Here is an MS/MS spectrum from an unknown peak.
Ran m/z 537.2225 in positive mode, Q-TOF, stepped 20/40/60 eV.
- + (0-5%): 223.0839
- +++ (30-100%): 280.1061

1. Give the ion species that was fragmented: [2M+Na]+
2. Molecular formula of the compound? C14H15N3O2
3. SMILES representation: Cc1nnc(-c2ccccc2C(=O)N2CCCC2)o1
